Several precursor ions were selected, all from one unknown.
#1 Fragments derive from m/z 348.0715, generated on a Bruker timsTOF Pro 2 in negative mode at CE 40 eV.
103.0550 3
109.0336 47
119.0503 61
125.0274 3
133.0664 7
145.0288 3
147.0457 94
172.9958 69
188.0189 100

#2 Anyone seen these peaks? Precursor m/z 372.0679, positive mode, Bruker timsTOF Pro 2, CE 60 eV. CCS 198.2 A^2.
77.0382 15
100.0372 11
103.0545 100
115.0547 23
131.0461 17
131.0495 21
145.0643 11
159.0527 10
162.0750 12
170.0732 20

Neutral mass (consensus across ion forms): 349.0788 from 348.0715 as [M-H]-, 349.0787 from 372.0679 as [M+Na]+
Molecular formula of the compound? C17H16FNO4S
Fragmentation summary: from the [M+Na]+ precursor, 131.0495 C9H7O+, 131.0461 C7H8NaO+, 115.0547 C9H7+, 103.0545 C8H7+, 77.0382 C6H5+
Tentative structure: CS(=O)(=O)c1ccc(NC(=O)C2COc3ccccc3C2)cc1F
